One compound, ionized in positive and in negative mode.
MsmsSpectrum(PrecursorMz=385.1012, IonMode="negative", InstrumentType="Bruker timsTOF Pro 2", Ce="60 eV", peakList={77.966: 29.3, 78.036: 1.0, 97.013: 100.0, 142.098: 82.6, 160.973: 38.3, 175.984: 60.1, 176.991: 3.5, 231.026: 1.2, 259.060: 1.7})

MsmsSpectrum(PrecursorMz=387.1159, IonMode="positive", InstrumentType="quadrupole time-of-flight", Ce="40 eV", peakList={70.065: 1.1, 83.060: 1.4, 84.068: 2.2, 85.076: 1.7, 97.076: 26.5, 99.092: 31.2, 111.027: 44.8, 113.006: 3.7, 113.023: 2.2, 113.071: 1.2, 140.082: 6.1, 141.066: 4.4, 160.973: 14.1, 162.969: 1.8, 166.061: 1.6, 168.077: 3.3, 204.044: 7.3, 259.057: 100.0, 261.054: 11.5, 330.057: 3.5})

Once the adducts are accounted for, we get 386.1085 from 385.1012 as [M-H]-, 386.1086 from 387.1159 as [M+H]+.
1. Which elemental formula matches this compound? C15H22N4O4S2
2. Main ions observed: from the [M+H]+ precursor, 259.057 C10H15N2O2S2+; 204.044 C6H10N3O3S+; 160.973 C5H5O2S2+; 99.092 C5H11N2+; 97.076 C5H9N2+
3. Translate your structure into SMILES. Cc1ccc(S(=O)(=O)N2CCN(CC(=O)NC(=O)NC3CC3)CC2)s1
